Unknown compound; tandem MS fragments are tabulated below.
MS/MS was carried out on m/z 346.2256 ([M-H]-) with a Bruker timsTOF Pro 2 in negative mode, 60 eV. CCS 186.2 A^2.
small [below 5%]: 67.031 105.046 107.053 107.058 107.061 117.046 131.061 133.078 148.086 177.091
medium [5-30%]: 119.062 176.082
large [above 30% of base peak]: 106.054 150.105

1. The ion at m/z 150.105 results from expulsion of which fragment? C10H16N2O2
2. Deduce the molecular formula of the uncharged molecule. C18H29N5O2
3. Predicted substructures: amide; urea; piperidine; pyrazole
4. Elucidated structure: CC(=O)N1CCC(CCNC(=O)N2CCCCC2c2cn[nH]c2)CC1
